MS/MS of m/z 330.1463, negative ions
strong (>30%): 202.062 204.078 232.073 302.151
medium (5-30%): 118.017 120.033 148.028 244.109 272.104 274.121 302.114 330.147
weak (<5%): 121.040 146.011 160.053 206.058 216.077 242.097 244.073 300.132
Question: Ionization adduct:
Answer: [M-H]-
Question: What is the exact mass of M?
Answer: 331.1532
Question: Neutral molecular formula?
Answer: C17H21N3O4
Question: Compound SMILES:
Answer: COC1CC(N(C)C(=O)c2cnc3c(c2)NC(=O)CO3)C12CCC2
Question: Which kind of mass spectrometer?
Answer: Bruker timsTOF Pro 2
Question: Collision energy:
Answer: 40 eV
Question: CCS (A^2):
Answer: 186.3
